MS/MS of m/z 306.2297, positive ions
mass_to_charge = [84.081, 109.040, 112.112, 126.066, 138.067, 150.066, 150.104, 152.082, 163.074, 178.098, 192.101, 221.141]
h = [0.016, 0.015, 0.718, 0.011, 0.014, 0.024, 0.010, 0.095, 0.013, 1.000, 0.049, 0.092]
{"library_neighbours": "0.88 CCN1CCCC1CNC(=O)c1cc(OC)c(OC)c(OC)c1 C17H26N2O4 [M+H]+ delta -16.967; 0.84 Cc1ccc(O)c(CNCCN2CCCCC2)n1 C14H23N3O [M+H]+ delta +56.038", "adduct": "[M+H]+", "candidate_formulas": "C16H27N5O (+2.8 ppm), C15H31NO5 (+7.2 ppm), C13H31N5OS (-8.2 ppm); 7 CHNOPSFCl formulas within 10 ppm", "formula": "C16H27N5O", "precursor_ion": "C16H28N5O+", "fragments": "178.098 C9H12N3O+; 152.082 C7H10N3O+; 112.112 C7H14N+", "rdbe": "6", "smiles": "COc1ccnc(N2CCN(CCN3CCCCC3)CC2)n1", "name": "4-methoxy-2-{4-[2-(piperidin-1-yl)ethyl]piperazin-1-yl}pyrimidine", "instrument": "Bruker timsTOF Pro 2", "collision_energy": "40 eV", "ccs": "177.4"}
